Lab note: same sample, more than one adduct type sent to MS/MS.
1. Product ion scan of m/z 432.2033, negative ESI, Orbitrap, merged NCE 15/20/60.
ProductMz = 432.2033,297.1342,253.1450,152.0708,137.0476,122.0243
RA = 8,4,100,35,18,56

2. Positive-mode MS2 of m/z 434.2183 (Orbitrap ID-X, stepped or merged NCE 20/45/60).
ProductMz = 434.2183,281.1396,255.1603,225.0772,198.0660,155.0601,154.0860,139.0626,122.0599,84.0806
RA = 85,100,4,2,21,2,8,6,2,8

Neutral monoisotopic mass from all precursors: 433.2106 from 432.2033 as [M-H]-; 433.2110 from 434.2183 as [M+H]+.
Question: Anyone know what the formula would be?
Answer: C24H27N5O3
Question: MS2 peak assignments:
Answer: from the [M-H]- precursor, 253.1450 C15H17N4-
Question: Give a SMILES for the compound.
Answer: COc1ccc(NC(=O)Nc2cccc(-c3ccc(N4CCCCC4)nn3)c2)c(OC)c1
Question: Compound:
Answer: 3-(2,4-DIMETHOXYPHENYL)-1-{3-[6-(PIPERIDIN-1-YL)PYRIDAZIN-3-YL]PHENYL}UREA
